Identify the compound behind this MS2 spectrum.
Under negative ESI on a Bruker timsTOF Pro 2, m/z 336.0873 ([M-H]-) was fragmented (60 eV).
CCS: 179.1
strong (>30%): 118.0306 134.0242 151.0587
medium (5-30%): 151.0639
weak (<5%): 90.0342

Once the [M-H]- adduct is accounted for, M = 336.0873 + 1.0073 = 337.0946 Da.
Elemental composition C17H17F2NO2S (-0.7 ppm, RDBE 9), picked from 81 formulas within 10 ppm.
Explained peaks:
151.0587 C9H11S-, loss of C8H5F2NO2
134.0242 C7H4NO2-, loss of C10H12F2S
90.0342 C6H4N-, loss of C11H12F2O2S
The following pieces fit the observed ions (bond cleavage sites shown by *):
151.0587 *c1cc2c(s1)CCCCC2
134.0242 *Oc1ccccc1NC(*)=O
90.0342 *Nc1ccccc1*
The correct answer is N-[2-(difluoromethoxy)phenyl]-4H,5H,6H,7H,8H-cyclohepta[b]thiophene-2-carboxamide, C17H17F2NO2S, SMILES O=C(Nc1ccccc1OC(F)F)c1cc2c(s1)CCCCC2.
